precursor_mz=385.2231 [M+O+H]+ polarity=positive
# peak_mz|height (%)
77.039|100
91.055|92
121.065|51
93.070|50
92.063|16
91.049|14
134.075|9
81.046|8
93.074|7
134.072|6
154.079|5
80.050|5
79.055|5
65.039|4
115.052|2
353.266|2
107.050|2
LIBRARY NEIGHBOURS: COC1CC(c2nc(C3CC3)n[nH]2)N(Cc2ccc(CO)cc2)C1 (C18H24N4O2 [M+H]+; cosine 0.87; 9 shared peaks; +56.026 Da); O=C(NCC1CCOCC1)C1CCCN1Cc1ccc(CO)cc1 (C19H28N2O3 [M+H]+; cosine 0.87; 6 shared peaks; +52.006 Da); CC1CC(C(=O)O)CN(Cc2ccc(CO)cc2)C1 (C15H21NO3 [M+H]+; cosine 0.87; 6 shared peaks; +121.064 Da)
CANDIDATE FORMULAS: C21H28N4O2 (-0.9 ppm), C19H33N2O3P (-5.4 ppm), C19H27F3N4 (+5.8 ppm), C9H25F5N10 (+6.9 ppm), C13H33ClN8S (-7.7 ppm); 37 CHNOPSFCl formulas within 10 ppm
FORMULA: C21H28N4O2
FRAGMENTS: 121.065 C8H9O+, 91.055 C7H7+, 77.039 C6H5+
GROUPS: amide; alcohol; tertiary amine; benzene ring; pyrimidine
SMILES: CC(=O)N(Cc1cncnc1)C1CCCN(Cc2ccc(CO)cc2)CC1
INSTRUMENT: Bruker timsTOF Pro 2
COLLISION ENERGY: 60 eV
CCS: 198.4
